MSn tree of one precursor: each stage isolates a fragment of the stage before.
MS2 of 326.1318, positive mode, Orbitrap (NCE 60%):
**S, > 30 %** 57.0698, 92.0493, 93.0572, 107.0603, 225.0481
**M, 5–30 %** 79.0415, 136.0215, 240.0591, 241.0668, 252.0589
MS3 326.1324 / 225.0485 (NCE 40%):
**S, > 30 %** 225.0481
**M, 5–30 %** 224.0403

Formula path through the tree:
C18H20N3OS+, minus C5H11NO gives C13H9N2S+
Q: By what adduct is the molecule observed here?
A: [M+H]+
Q: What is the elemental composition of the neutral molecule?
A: C18H19N3OS
Q: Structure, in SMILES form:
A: CC(C)(C)C(=O)N(Cc1ccccn1)c1nc2ccccc2s1
